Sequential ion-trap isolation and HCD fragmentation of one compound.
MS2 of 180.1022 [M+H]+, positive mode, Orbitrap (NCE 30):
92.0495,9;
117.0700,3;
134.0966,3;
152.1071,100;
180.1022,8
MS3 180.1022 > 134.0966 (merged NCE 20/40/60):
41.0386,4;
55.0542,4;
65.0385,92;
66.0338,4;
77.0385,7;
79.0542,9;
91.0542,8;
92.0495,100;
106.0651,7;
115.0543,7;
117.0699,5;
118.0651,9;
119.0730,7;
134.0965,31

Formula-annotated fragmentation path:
C10H14NO2+ -(CH2O2)-> C9H12N+
Q: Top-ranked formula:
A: C10H13NO2
Q: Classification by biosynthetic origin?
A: Alkaloids > Nicotinic acid alkaloids > Pyridine alkaloids
Q: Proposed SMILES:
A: CCCCc1ccc(C(=O)O)nc1
Q: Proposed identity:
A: fusaric acid
